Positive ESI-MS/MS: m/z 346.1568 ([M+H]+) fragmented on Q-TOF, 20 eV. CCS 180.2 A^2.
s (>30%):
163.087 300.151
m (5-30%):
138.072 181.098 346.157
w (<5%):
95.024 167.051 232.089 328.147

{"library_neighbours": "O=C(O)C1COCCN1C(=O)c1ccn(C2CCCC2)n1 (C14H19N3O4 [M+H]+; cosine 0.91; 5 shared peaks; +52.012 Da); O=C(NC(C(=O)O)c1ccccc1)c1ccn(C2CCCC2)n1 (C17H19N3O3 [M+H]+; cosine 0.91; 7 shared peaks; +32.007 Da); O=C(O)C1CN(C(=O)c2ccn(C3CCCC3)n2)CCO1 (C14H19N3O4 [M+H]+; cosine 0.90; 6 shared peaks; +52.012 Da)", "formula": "C18H20FN3O3", "fragments": "300.151 C17H19FN3O+; 138.072 C8H9FN+; 95.024 C4H3N2O+", "smiles": "C1CCC(n2ccc(C(=O)NC(Cc3ccc(F)cc3)C(=O)O)n2)C1"}
